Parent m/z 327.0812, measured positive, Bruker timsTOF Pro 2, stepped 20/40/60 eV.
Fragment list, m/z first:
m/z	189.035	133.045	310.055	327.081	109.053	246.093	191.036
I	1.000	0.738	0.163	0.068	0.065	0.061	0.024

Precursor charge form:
[M+H]+
Neutral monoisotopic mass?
326.0737
Give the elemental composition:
C14H15FN2O4S
Which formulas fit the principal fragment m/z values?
310.055 C14H13FNO4S+; 246.093 C14H13FNO2+; 189.035 C11H6FO2+; 133.045 C9H6F+; 109.053 C6H7NO+
What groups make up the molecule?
amide, sulfonamide, benzene ring, furan, aryl fluoride
Resolved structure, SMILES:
NS(=O)(=O)CCCNC(=O)c1ccc(-c2ccccc2F)o1
